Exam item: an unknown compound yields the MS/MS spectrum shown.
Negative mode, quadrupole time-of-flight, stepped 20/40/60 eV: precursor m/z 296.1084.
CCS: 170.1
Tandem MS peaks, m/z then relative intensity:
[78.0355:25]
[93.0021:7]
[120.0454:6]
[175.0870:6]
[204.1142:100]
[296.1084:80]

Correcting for [M-H]-, the parent compound comes out at 296.1084 + 1.0073 = 297.1157 Da.
Elemental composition C13H19N3O3S (+3.2 ppm, RDBE 6), picked from 31 formulas within 10 ppm.
Fragment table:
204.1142 C11H14N3O-, loss of C2H4O2S
175.0870 C10H11N2O-, loss of C3H7NO2S
120.0454 C7H6NO-, loss of C6H12N2O2S
93.0021 C2H5O2S-, loss of C11H13N3O
78.0355 C5H4N-, loss of C8H14N2O3S
Structural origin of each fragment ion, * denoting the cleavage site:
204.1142 *N1CCC(NC(=O)c2ccncc2)CC1
93.0021 *S(=O)(=O)CC
78.0355 *c1ccncc1
The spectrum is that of N-[1-(ethanesulfonyl)piperidin-4-yl]pyridine-4-carboxamide, C13H19N3O3S, SMILES C1CC(NC(=O)c2ccncc2)CCN1S(=O)(=O)CC.
